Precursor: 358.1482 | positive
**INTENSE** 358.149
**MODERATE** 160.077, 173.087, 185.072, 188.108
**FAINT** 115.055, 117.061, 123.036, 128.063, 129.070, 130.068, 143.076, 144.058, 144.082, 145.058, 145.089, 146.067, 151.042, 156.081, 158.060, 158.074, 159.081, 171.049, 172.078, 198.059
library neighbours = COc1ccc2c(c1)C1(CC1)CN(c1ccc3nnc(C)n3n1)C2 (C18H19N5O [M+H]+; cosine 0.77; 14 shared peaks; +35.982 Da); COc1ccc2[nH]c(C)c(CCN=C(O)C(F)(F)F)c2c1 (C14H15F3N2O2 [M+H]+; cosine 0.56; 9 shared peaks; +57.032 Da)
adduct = [M+H]+
neutral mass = 357.1401
formula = C18H17F2N5O
smiles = COc1ccc2c(c1)C1(CC1)CN(c1ccc3nnc(C(F)F)n3n1)C2
instrument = Bruker timsTOF Pro 2
collision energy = 20/40/60 eV combined
ccs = 185.6
